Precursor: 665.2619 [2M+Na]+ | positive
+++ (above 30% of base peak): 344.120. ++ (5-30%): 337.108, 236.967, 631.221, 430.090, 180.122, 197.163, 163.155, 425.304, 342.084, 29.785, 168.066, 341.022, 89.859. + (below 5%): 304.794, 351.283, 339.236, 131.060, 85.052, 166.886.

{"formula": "C20H19NO3", "groups": "amide; benzene ring", "smiles": "Cc1cc(C)c2c(=O)cc(C(=O)Nc3c(C)cccc3C)oc2c1", "instrument": "Bruker timsTOF Pro 2", "collision_energy": "20/40/60 eV combined", "ccs": "226.2"}
